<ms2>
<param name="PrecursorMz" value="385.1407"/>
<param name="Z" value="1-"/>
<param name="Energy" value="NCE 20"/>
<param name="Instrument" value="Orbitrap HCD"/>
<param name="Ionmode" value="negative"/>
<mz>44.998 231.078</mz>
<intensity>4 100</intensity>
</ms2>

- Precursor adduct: [M+HCOO]-
- Formulas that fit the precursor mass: C19H20N2O4 (+0.6 ppm), C11H24N4O6S (+2.5 ppm), C15H27F2O2PS (-3.7 ppm); 30 CHNOPSFCl formulas within 5 ppm
- What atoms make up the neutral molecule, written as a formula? C19H20N2O4
- Assign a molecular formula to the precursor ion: C20H21N2O6-
- Assign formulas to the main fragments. 231.078 C12H11N2O3-, 44.998 CHO2-
- Which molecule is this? [1-(2-oxo-2-phenyl-ethylcarbamoyl)-ethyl]-carbamic acid benzyl ester
- Which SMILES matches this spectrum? CC(NC(=O)OCc1ccccc1)C(=O)NCC(=O)c1ccccc1
